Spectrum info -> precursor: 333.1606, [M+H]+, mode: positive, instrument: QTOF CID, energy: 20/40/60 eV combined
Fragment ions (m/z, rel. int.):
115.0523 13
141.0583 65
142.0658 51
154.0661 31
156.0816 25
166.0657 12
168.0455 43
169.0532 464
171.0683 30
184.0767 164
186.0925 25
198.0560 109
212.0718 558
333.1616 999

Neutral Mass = 332.1525
Formula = C21H20N2O2
Groups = amide, methoxy, benzene ring, pyridine
Smiles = COc1ccc(C(=O)Nc2cc(C)cc(C)c2)cc1-c1ccccn1
